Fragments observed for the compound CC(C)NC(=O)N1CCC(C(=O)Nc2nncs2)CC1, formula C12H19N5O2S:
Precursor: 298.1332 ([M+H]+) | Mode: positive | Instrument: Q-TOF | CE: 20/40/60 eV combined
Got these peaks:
84.081; 24 | 94.066; 5 | 102.013; 6 | 112.077; 100 | 127.992; 4 |
213.081; 8 | 239.060; 7 | 298.134; 8
